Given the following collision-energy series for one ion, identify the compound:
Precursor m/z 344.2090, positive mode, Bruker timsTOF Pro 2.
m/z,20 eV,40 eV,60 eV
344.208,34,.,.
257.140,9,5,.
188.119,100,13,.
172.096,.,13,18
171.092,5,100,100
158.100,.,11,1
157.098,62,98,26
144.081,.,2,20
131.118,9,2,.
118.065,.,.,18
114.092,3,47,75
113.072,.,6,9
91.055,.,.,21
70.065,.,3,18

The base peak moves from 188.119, C11H14N3+, at the lowest energy to 171.092, C11H11N2+, at the highest.
Question: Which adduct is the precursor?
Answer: [M+H]+
Question: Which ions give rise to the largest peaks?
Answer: 188.119 C11H14N3+; 171.092 C11H11N2+; 157.098 C7H13N2O2+; 114.092 C6H12NO+; 70.065 C4H8N+
Question: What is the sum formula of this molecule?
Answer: C18H25N5O2
Question: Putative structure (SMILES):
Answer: O=C(NCCc1ccn(-c2ccccc2)n1)NCCN1CCOCC1
